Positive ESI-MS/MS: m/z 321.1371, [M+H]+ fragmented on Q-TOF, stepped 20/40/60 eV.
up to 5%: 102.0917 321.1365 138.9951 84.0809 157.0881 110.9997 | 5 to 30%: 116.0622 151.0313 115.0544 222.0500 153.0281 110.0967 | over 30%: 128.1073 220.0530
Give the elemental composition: C17H21ClN2O2
Which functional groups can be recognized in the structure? alcohol, tertiary amine, benzene ring, pyrrolidine, aryl chloride
What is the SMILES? Cc1nc(C(C)N2CC(C)C(O)C2)oc1-c1ccc(Cl)cc1
